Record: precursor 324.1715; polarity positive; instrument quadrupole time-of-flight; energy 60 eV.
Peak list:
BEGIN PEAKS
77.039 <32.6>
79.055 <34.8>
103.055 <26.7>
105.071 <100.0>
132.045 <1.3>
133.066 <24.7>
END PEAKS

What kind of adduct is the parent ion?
[M+H]+
What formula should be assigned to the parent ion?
C19H22N3O2+
Any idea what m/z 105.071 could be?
C8H9+
Which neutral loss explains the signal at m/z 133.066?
C10H13N3O
What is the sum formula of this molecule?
C19H21N3O2
Rings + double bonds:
11
Functional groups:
amide, urea, benzene ring
Any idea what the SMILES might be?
Cc1ccc(C(=O)Nc2ccccc2CN2CCNC2=O)c(C)c1
